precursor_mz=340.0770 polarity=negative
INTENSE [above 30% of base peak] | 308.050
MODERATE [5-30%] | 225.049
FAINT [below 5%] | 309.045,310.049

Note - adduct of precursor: [M-H]-. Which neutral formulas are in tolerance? C17H15N3O3S (+2.5 ppm), C9H19N5O5S2 (+4.4 ppm), C15H12FN7S (-4.7 ppm); 85 CHNOPSFCl formulas within 10 ppm. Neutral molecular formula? C17H15N3O3S. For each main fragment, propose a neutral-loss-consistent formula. 308.050 C16H10N3O2S-, 225.049 C13H9N2S-. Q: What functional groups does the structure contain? amide; methoxy; carbamate; benzene ring; thiazole. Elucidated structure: COC(=O)NCC(=O)Nc1nc(-c2ccc3ccccc3c2)cs1. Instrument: Bruker timsTOF Pro 2. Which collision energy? 20 eV. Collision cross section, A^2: 187.2.
